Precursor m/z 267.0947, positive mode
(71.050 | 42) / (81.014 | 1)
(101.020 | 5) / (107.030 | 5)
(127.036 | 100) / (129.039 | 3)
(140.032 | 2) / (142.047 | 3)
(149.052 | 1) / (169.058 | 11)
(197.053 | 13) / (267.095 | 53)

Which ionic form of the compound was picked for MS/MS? [M+H]+. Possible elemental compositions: C16H14N2S (-1.3 ppm), C13H12F2N2O2 (+2.8 ppm), C8H15FN4O3S (+9.5 ppm); 25 CHNOPSFCl formulas within 10 ppm. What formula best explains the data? C13H12F2N2O2. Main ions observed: 197.053 C9H7F2N2O+; 169.058 C8H7F2N2+; 127.036 C7H5F2+; 71.050 C4H7O+. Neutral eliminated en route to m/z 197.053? C4H6O. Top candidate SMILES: Fc1cccc(F)c1Cc1noc(C2CCCO2)n1. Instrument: Bruker timsTOF Pro 2. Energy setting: 20/40/60 eV combined. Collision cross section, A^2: 153.3.
